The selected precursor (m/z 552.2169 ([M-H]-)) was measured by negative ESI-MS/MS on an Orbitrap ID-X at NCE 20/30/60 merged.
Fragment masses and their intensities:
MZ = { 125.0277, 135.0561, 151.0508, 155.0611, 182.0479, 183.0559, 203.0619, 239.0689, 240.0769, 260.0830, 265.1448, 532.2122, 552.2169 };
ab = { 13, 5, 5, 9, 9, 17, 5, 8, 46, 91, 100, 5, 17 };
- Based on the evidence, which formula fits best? C30H28FN7O3
- Which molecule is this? Rebastinib
- Report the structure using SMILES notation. CNC(=O)c1cc(Oc2ccc(NC(=O)Nc3cc(C(C)(C)C)nn3-c3ccc4ncccc4c3)c(F)c2)ccn1
